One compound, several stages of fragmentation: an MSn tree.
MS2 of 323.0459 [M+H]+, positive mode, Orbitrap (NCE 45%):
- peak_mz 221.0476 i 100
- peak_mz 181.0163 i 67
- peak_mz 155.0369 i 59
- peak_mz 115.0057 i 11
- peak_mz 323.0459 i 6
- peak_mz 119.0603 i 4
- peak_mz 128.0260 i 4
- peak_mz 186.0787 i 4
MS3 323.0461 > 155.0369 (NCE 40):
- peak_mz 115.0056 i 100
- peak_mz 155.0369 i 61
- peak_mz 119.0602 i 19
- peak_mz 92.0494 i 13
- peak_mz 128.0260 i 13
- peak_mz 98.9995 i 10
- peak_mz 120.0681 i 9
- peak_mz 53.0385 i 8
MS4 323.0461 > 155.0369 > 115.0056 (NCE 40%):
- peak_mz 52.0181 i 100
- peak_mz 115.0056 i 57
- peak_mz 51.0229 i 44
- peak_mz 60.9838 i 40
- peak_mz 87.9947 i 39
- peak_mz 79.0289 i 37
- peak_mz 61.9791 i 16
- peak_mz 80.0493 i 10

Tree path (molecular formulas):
C14H13Cl2N4O+ -(C7H5ClN2O)-> C7H8ClN2+ -(C3H4)-> C4H4ClN2+
Q: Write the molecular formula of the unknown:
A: C14H12Cl2N4O
Q: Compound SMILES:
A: Clc1ccc2oc(N3CC(Cn4cc(Cl)cn4)C3)nc2c1
